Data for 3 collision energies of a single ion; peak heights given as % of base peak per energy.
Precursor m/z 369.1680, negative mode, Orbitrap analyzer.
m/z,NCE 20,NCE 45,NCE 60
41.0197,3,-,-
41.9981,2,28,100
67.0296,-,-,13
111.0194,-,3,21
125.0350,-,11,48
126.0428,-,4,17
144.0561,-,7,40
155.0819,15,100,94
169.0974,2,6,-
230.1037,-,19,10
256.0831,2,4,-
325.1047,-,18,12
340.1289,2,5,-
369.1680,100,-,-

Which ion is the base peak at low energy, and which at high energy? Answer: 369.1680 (C18H21N6O3-) and 41.9981 (CNO-), respectively.
Q: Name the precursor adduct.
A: [M-H]-
Q: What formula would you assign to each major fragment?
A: 325.1047 C15H13N6O3-, 230.1037 C11H12N5O-, 155.0819 C7H11N2O2-, 144.0561 C8H6N3-, 125.0350 C5H5N2O2-, 111.0194 C4H3N2O2-, 67.0296 C3H3N2-, 41.9981 CNO-
Q: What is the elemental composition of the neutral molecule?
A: C18H22N6O3
Q: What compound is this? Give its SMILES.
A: CCC1(CC)NC(=O)N(CC(=O)NCc2ccnc(-n3ccnc3)c2)C1=O
